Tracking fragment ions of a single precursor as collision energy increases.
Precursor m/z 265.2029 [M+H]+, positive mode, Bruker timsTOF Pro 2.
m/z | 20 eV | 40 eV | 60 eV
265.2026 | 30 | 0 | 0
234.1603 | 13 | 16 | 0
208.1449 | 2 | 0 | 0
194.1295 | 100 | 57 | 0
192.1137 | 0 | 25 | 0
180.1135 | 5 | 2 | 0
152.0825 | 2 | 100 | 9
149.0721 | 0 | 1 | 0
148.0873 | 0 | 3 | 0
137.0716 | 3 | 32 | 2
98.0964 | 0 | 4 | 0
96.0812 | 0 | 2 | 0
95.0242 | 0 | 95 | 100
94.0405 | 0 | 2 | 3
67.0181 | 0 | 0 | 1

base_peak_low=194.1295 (C10H16N3O+); base_peak_high=95.0242 (C4H3N2O+)
{"fragments": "234.1603 C13H20N3O+; 194.1295 C10H16N3O+; 192.1137 C10H14N3O+; 152.0825 C7H10N3O+; 137.0716 C7H9N2O+; 95.0242 C4H3N2O+", "formula": "C14H24N4O", "smiles": "CC(C)n1ccc(C(=O)N2CCN(C)C(C)(C)C2)n1", "name": "1,2,2-trimethyl-4-[1-(propan-2-yl)-1H-pyrazole-3-carbonyl]piperazine"}
